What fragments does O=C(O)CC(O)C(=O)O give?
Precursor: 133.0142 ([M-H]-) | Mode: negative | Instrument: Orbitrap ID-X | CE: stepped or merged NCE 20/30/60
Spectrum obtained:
DOMINANT: m/z 115.003 71.013 133.014
INTERMEDIATE: m/z 72.993 43.019 89.024
MINOR: m/z 41.003 59.013
